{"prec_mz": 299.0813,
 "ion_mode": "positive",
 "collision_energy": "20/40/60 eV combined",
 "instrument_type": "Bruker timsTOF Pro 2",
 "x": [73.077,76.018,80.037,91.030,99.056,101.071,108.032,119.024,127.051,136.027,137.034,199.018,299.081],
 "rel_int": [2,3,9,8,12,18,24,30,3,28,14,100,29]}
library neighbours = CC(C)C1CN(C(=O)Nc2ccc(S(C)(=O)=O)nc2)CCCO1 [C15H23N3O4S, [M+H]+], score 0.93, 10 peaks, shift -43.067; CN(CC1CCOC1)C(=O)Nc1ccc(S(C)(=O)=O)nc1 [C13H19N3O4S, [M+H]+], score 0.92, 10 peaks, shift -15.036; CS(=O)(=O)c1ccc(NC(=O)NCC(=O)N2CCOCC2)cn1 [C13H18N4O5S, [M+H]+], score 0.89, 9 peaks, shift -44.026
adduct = [M+H]+
formula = C11H14N4O4S
precursor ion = C11H15N4O4S+
fragments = 199.018 C7H7N2O3S+, 127.051 C5H7N2O2+, 119.024 C6H3N2O+, 108.032 C5H4N2O+, 101.071 C4H9N2O+, 99.056 C4H7N2O+, 91.030 C5H3N2+, 80.037 C4H4N2+
rdbe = 7
smiles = CS(=O)(=O)c1ccc(NC(=O)N2CCNC(=O)C2)cn1
